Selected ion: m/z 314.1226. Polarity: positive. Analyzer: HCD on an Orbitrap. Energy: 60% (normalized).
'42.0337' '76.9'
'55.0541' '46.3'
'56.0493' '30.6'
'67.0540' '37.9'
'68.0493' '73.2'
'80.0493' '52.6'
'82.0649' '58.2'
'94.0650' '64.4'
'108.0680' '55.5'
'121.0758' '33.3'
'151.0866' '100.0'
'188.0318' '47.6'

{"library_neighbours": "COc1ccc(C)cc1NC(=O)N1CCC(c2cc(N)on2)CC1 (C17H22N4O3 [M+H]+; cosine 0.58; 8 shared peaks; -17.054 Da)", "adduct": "[M+H]+", "candidate_formulas": "C13H14F3N5O (+0.9 ppm), C12H25Cl2N3S (+2.2 ppm), C10H24ClN5S2 (-2.7 ppm), C12H19ClF3N3O (-5.0 ppm); 19 CHNOPSFCl formulas within 5 ppm", "formula": "C13H14F3N5O", "fragments": "188.0318 C8H5F3NO+; 151.0866 C8H11N2O+; 94.0650 C6H8N+; 82.0649 C5H8N+; 80.0493 C5H6N+; 68.0493 C4H6N+; 55.0541 C4H7+; 42.0337 C2H4N+", "smiles": "FC(F)(F)c1cccc(OC2CN(CCn3ccnn3)C2)n1"}
